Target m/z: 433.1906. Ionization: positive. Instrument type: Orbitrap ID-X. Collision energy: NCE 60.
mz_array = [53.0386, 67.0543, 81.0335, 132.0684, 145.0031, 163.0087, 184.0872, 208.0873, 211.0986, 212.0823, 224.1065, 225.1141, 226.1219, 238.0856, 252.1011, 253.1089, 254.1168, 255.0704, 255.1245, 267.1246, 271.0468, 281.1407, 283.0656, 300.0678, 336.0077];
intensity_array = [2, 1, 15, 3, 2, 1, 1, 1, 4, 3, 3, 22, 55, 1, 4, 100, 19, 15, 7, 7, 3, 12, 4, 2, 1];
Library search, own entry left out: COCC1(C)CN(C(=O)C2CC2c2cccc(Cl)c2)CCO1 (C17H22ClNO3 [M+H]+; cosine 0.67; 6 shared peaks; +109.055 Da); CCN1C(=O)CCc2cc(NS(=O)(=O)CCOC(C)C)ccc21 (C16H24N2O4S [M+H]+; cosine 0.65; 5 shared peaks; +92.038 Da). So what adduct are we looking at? [M+H]+. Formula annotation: C21H28N4O4S. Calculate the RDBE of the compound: 10. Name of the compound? RIP2 kinase inhibitor 2. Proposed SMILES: COCCOc1cc2nccc(Nc3n[nH]c(C)c3C)c2cc1S(=O)(=O)C(C)(C)C.
